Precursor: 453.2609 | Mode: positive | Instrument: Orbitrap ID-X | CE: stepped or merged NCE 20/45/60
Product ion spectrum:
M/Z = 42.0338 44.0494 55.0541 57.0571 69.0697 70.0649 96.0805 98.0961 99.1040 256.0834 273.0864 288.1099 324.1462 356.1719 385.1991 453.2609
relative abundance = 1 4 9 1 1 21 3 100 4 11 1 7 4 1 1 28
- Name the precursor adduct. [M+H]+
- Formula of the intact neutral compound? C24H32N6O3
- Resolved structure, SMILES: COc1cc(OC2CCN(C)CC2)ccc1Nc1ncc2c(n1)n(C1CCCC1)c(=O)n2C
